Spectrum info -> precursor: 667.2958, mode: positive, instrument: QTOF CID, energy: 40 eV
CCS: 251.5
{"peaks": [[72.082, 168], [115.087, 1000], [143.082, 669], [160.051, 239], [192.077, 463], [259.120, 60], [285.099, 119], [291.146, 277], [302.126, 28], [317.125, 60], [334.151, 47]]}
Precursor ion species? [2M+H]+
Neutral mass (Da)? 333.1437
Formula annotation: C15H19N5O4
Product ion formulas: 291.146 C14H19N4O3+; 285.099 C14H13N4O3+; 259.120 C13H15N4O2+; 192.077 C9H10N3O2+; 160.051 C8H6N3O+; 143.082 C6H11N2O2+; 115.087 C5H11N2O+; 72.082 C4H10N+
Compound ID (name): methyl 5-[(2R)-2-(carbamoylamino)pentanamido]-1H-indazole-3-carboxylate
Compound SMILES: CCCC(NC(N)=O)C(=O)Nc1ccc2[nH]nc(C(=O)OC)c2c1
